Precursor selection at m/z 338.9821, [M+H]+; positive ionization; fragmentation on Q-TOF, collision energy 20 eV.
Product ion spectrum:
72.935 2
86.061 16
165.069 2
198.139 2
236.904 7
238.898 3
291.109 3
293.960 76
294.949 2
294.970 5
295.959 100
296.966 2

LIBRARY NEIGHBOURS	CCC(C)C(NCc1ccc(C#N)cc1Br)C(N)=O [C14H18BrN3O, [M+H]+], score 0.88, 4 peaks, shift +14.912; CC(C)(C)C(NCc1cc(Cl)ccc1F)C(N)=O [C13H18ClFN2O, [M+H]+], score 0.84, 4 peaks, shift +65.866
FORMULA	C10H12BrFN2O3S
FRAGMENTS	293.960 C9H10BrFNO2S+, 236.904 C6H3BrFO2S+, 86.061 C4H8NO+
SMILES	CC(C)(NS(=O)(=O)c1ccc(F)cc1Br)C(N)=O
